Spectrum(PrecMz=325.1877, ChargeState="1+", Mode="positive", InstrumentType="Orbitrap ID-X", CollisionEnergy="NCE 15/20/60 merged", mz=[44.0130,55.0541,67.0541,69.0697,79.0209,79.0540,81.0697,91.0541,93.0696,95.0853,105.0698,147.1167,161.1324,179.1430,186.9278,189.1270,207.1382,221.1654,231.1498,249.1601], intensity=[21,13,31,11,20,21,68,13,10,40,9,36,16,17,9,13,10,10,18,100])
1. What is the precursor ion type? [M+H]+
2. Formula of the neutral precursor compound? C15H24N4O4
3. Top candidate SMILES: NC(=O)c1noc(C(CCCC2CCCCC2)CC(=O)NO)n1
